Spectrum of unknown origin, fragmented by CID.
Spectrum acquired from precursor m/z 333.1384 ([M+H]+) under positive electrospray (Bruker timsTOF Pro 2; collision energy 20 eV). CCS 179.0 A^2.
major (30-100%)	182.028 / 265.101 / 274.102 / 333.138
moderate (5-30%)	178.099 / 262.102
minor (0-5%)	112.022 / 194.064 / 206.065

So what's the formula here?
C16H20N4O2S
Key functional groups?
amide, piperidine, thiophene, pyrazole
Translate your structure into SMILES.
CC(=O)NCc1ccc(C(=O)N2CCCC(n3cccn3)C2)s1
